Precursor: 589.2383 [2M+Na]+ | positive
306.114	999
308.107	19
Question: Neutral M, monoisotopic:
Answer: 283.1242
Question: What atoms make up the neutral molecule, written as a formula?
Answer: C14H21NO3S
Question: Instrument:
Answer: Bruker timsTOF Pro 2
Question: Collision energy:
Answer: 20/40/60 eV combined
Question: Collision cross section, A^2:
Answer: 239.0
